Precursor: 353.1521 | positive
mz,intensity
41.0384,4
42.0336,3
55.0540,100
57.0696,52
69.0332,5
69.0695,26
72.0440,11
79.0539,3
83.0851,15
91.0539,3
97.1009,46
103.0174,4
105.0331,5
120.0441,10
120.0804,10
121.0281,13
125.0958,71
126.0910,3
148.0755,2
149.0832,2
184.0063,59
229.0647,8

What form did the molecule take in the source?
[M+H]+
So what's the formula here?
C17H24N2O4S
Groups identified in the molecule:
amide; sulfonamide; benzene ring
Best-matching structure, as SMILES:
CN(C)C(=O)c1ccc(S(=O)(=O)NC(=O)C2C(C)(C)C2(C)C)cc1
Instrument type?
Orbitrap ID-X
Collision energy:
60% (normalized)
